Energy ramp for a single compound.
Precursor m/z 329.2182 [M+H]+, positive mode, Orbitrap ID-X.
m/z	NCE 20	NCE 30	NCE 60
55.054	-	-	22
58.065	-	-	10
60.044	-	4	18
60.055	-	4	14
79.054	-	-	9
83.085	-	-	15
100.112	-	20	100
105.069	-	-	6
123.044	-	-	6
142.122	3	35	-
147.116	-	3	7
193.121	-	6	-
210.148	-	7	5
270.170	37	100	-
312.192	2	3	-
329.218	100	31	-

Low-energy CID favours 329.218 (C15H29N4O4+), whereas high-energy CID favours 100.112 (C6H14N+).
1. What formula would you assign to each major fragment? 270.170 C14H24NO4+; 142.122 C8H16NO+; 100.112 C6H14N+; 83.085 C6H11+; 60.055 CH6N3+; 60.044 C2H6NO+; 58.065 C3H8N+; 55.054 C4H7+
2. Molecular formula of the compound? C15H28N4O4
3. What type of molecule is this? Carboxylic acids and derivatives / Amino acids, peptides, and analogues
4. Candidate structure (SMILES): C1(N=C(N)N)CC(C(=O)O)C(O)C1C(NC(C)=O)C(CC)CC
5. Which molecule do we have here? Peramivir
